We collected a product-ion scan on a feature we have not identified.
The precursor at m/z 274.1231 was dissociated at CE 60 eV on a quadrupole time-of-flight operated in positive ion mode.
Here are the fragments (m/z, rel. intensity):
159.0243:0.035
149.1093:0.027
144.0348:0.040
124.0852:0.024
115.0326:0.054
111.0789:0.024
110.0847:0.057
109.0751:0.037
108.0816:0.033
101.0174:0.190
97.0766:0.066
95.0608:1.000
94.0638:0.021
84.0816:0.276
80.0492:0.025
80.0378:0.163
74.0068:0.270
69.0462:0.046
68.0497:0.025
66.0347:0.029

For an [M+H]+ ion, the uncharged species has mass 274.1231 - 1.0073 = 273.1158 Da.
How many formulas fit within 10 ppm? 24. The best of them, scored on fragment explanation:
C11H17ClFN5 +0.6 ppm, 76%
C9H13F2N7O +3.1 ppm, 76%
C11H19N3O3S +4.1 ppm, 98%
C9H16FN7S -5.0 ppm, 98%
The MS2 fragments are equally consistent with C11H19N3O3S and with C9H16FN7S; C11H19N3O3S is the formula (+4.1 ppm, RDBE 4).
Fragment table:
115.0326 C4H7N2S+, loss of C7H13NO3
101.0174 C3H5N2S+, loss of C8H15NO3
97.0766 C5H9N2+, loss of C6H11NO3S
95.0608 C5H7N2+, loss of C6H13NO3S
84.0816 C5H10N+, loss of C6H10N2O3S
80.0378 C4H4N2+, loss of C7H16NO3S
74.0068 C2H4NS+, loss of C9H16N2O3
Correct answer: Cc1nc(S(=O)(=O)N2CCOCC2(C)C)cn1C with formula C11H19N3O3S
